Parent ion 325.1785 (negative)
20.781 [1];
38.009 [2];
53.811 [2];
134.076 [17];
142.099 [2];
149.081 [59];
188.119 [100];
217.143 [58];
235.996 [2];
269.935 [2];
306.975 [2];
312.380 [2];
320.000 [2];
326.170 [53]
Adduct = [M-H]-
Formula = C17H22N6O
Smiles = Cn1cc(C(=O)N2CC(c3nc(C4CC4)n[nH]3)C(C3CC3)C2)cn1
Instrument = Bruker timsTOF Pro 2
Collision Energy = 40 eV
Ccs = 194.3
